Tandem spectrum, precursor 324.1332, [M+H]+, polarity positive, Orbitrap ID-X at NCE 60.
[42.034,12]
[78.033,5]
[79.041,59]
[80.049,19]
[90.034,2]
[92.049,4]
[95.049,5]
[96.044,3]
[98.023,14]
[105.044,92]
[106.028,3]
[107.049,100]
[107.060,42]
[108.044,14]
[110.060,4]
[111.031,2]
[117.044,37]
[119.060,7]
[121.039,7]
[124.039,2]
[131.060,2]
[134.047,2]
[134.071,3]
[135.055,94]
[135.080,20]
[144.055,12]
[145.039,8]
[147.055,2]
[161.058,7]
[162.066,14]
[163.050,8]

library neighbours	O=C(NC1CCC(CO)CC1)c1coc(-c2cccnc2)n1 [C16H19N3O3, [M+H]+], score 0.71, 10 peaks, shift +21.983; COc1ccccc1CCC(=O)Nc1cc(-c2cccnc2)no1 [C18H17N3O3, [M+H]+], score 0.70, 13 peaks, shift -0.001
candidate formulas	C13H26ClN3S2 (+0.8 ppm), C18H17N3O3 (-3.3 ppm), C10H19ClFN7O2 (-4.2 ppm), C12H22ClF4NO2 (-4.9 ppm); 21 CHNOPSFCl formulas within 5 ppm
formula	C18H17N3O3
fragments	162.066 C8H8N3O+, 144.055 C8H6N3+, 135.080 C9H11O+, 117.044 C7H5N2+, 107.049 C7H7O+, 80.049 C5H6N+, 79.041 C5H5N+, 42.034 C2H4N+
smiles	CCOc1ccc(CC(=O)Nc2cc(-c3cccnc3)no2)cc1
name	2-(4-ETHOXYPHENYL)-N-[3-(PYRIDIN-3-YL)-1,2-OXAZOL-5-YL]ACETAMIDE
